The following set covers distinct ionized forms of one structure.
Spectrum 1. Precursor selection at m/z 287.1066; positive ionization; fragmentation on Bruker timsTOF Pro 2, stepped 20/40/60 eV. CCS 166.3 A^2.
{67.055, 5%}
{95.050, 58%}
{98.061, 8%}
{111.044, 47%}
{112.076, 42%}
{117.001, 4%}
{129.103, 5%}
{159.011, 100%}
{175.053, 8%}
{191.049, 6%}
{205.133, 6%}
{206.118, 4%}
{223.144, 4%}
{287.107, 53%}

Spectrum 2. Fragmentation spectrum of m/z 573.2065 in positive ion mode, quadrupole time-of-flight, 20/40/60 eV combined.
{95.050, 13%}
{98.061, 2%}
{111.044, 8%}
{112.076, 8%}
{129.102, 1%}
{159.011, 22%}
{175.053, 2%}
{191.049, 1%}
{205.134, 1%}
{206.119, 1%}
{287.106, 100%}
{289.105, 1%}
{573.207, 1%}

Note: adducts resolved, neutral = 286.0993 from 287.1066 as [M+H]+, 286.0996 from 573.2065 as [2M+H]+.
1. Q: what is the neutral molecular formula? C12H18N2O4S
2. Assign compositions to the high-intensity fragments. from the [2M+H]+ precursor, 287.106 C12H19N2O4S+; 159.011 C6H7O3S+; 112.076 C6H10NO+; 95.050 C6H7O+
3. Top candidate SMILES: C(NS(=O)(=O)c1cc(C)oc1C)C1(C)CCC(=O)N1
